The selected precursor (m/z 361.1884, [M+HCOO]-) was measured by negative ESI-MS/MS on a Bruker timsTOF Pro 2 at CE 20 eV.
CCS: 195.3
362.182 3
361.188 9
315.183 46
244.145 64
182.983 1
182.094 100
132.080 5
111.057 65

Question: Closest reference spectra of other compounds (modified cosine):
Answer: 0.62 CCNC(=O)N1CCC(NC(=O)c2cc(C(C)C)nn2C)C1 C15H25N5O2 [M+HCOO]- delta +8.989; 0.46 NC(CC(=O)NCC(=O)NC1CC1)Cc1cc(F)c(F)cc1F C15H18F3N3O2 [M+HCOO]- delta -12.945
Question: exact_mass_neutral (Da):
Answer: 316.1899
Question: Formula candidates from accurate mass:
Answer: C17H24N4O2 (+0.9 ppm), C15H29N2O3P (-4.4 ppm), C16H29ClN2O2 (-4.9 ppm); 20 CHNOPSFCl formulas within 10 ppm
Question: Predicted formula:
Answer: C17H24N4O2
Question: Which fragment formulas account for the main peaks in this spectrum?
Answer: 315.183 C17H23N4O2-; 244.145 C14H18N3O-; 182.094 C8H12N3O2-; 132.080 C9H10N-; 111.057 C5H7N2O-
Question: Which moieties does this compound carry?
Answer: urea; benzene ring; pyrrolidine
Question: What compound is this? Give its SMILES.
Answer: CCNC(=O)N1CCC(NC(=O)NC2CC2c2ccccc2)C1
Question: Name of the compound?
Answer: N-ethyl-3-{[(2-phenylcyclopropyl)carbamoyl]amino}pyrrolidine-1-carboxamide
